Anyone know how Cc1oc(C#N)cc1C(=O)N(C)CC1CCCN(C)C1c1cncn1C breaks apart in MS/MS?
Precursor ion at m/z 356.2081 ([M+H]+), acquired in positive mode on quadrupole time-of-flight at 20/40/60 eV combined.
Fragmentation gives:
356.2090:1.00, 110.0970:0.47, 134.0242:0.40, 192.1502:0.22, 95.0623:0.18, 83.0611:0.16, 325.1666:0.11, 135.0927:0.11
